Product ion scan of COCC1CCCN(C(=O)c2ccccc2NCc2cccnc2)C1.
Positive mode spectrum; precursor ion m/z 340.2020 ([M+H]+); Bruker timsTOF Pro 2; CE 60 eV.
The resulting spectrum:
77.039(222) C6H5+|78.034(114) C5H4N+|92.050(999) C6H6N+|98.097(56) C6H12N+|104.050(91) C7H6N+|105.034(63) C7H5O+|106.029(98)|132.045(509) C8H6NO+|156.081(69) C11H10N+|166.065(302) C12H8N+|181.076(173) C12H9N2+|182.060(62) C12H8NO+|182.084(155) C12H10N2+|183.091(121) C12H11N2+|184.075(56) C12H10NO+|211.087(178) C13H11N2O+
CCS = 177.4
